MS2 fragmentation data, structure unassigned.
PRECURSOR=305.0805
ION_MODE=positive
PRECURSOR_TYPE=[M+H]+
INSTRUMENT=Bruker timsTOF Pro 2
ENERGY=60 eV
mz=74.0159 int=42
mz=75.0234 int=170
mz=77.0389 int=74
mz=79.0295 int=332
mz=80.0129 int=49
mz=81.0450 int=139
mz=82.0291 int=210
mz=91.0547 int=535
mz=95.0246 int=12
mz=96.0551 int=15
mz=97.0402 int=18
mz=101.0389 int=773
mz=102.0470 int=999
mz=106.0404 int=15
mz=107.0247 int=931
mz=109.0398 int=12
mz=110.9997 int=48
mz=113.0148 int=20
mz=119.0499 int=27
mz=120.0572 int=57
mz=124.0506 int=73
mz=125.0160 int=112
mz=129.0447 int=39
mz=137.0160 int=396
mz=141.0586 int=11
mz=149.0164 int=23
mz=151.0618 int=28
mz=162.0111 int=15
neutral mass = 304.0727
precursor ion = C14H14ClN4O2+
fragments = 102.0470 C8H6+, 101.0389 C8H5+, 91.0547 C7H7+
diagnostic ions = 125.0160 = chlorobenzyl; 91.0547 = benzyl/tropylium; 77.0389 = phenyl
formula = C14H13ClN4O2
rdbe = 10
groups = alcohol, benzene ring, pyrimidine, aryl chloride
smiles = Cc1noc2ncnc(NC(CO)c3cccc(Cl)c3)c12
